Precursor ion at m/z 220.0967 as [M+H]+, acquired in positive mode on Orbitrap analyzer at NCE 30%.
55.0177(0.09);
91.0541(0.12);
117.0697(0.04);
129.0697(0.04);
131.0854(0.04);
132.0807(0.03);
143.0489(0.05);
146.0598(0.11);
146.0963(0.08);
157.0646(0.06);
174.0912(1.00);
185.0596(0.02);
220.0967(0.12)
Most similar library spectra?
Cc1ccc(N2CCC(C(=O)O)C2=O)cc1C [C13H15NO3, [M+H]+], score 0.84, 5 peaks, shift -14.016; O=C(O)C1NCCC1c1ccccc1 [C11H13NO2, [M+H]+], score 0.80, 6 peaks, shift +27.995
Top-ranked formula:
C12H13NO3
Parent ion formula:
C12H14NO3+
Label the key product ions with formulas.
174.0912 C11H12NO+, 146.0963 C10H12N+, 146.0598 C9H8NO+, 91.0541 C7H7+, 55.0177 C3H3O+
What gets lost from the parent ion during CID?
CH2O2 (formic acid (or H2O + CO)) to 174.0912
Structural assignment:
O=C1CCC(C(=O)O)(c2ccccc2)CN1
